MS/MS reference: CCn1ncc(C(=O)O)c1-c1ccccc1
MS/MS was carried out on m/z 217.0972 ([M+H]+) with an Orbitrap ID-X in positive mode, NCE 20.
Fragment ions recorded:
145.076 <67> [C9H9N2+] | 171.055 <135> [C10H7N2O+] | 171.091 <24> [C11H11N2+] | 173.107 <161> [C11H13N2+] | 189.066 <32> [C10H9N2O2+] | 199.086 <68> [C12H11N2O+] | 217.097 <999> [C12H13N2O2+]
